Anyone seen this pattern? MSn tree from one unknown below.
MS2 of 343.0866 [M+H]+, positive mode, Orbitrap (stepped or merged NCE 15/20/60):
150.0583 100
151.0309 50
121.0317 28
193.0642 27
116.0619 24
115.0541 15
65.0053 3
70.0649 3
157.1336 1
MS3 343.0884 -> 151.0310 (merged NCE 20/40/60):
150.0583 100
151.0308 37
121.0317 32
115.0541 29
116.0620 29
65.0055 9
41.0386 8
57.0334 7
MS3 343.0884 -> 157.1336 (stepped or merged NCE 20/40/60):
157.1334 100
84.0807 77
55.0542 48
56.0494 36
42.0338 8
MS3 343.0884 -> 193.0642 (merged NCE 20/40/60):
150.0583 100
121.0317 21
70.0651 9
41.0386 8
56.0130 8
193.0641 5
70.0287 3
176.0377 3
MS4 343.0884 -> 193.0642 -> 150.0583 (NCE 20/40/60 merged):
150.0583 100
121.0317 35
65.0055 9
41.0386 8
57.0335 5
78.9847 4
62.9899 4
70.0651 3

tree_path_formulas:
C15H20ClN2O3S+ -(C6H12N2O3S)-> C9H8Cl+
C15H20ClN2O3S+ -(C7H3ClO2S)-> C8H17N2O+
C15H20ClN2O3S+ -(C9H7Cl)-> C6H13N2O3S+ -(CHNO)-> C5H12NO2S+
Predicted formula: C15H19ClN2O3S
Give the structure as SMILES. O=C(NC1CCc2c(Cl)cccc21)N1CCCS(=O)(=O)CC1
